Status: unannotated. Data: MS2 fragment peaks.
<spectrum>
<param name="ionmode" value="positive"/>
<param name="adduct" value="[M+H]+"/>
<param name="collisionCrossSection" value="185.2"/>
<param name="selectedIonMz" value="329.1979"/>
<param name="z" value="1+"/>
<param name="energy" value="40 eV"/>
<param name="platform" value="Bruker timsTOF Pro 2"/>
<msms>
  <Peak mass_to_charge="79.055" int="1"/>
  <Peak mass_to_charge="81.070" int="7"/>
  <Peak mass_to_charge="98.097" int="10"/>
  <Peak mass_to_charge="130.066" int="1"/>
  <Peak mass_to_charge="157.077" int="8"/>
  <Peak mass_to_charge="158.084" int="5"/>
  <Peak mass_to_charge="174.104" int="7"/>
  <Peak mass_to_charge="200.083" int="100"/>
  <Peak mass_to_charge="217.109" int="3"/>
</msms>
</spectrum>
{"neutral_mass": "328.1899", "precursor_ion": "C18H25N4O2+", "fragments": "200.083 C11H10N3O+; 174.104 C10H12N3+; 158.084 C10H10N2+; 157.077 C10H9N2+; 98.097 C6H12N+; 81.070 C6H9+", "formula": "C18H24N4O2", "rdbe": "9", "groups": "methoxy, urea, benzene ring, imidazole", "smiles": "COC1CCCCC1NC(=O)NCc1cccc(-n2ccnc2)c1", "name": "1-{[3-(1H-imidazol-1-yl)phenyl]methyl}-3-(2-methoxycyclohexyl)urea"}
